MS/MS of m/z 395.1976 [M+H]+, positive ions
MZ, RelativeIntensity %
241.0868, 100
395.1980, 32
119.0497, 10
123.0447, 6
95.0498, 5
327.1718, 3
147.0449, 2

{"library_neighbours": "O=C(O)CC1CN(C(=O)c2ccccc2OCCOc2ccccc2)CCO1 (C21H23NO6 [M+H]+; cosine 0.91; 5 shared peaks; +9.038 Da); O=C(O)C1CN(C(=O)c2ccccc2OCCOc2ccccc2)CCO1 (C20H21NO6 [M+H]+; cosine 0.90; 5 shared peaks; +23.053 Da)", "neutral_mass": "394.1893", "formula": "C23H26N2O4", "precursor_ion": "C23H27N2O4+", "fragments": "327.1718 C19H23N2O3+; 241.0868 C15H13O3+; 123.0447 C7H7O2+; 119.0497 C8H7O+; 95.0498 C6H7O+", "smiles": "O=C(c1ccccc1OCCOc1ccccc1)N1CCN(C(=O)C2CC2)CC1", "instrument": "Bruker timsTOF Pro 2", "collision_energy": "20 eV", "ccs": "197.5"}
